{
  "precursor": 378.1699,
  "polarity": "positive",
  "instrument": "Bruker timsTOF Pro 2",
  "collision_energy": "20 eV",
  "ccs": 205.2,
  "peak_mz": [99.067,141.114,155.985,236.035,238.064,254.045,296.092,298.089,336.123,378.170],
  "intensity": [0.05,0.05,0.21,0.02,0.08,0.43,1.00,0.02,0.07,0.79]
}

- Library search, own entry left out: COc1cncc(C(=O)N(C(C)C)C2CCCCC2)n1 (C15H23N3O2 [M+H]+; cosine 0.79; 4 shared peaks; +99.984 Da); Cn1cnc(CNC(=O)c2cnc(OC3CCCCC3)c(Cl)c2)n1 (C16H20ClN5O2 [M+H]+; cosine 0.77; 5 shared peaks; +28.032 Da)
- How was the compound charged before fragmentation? [M+H]+
- Formulas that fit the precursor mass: C18H24ClN5O2 (+2.0 ppm), C18H21F2N5O2 (-9.8 ppm), C12H29ClFN5O3S (-9.9 ppm); 85 CHNOPSFCl formulas within 10 ppm
- Neutral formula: C18H24ClN5O2
- Which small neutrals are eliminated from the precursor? C3H6 (propene) to 336.123
- Equivalents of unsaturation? 9
- Which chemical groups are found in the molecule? amide; pyridine; aryl chloride
- Structural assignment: CC(C)n1cnnc1CNC(=O)c1cnc(OC2CCCCC2)c(Cl)c1
